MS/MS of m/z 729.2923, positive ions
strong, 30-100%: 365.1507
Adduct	[2M+H]+
Neutral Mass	364.1423
Formula	C21H20N2O4
Instrument	Bruker timsTOF Pro 2
Collision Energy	20 eV
Ccs	246.3
